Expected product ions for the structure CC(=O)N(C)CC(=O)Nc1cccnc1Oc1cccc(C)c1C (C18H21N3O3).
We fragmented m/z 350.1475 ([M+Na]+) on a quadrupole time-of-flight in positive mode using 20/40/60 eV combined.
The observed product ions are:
<mz>77.038 78.033 94.029 122.025 130.066 154.063 168.082 169.091 184.105 184.111 197.085 213.113 213.117 227.125 350.151</mz>
<abundance>6 3 18 26 5 2 5 4 2 14 9 3 3 2 100</abundance>
<ion>"C6H5+" "C5H4N+" "C5H4NO+" "C6H4NO2+" "" "" "C12H10N+" "C12H11N+" "" "" "C13H11NO+" "" "" "" "C18H21N3NaO3+"</ion>
Collision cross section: 184.2
